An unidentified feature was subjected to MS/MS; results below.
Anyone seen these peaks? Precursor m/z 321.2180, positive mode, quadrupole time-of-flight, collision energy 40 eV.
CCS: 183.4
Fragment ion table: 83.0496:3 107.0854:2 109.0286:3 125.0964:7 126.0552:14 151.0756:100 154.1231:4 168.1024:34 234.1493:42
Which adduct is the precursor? [M+H]+. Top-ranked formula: C18H28N2O3. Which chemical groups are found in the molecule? amide; alcohol; tertiary amine; pyrrolidine; furan. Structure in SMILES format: Cc1oc(C(C)C)cc1C(=O)NC1CCCC1N1CCC(O)C1.
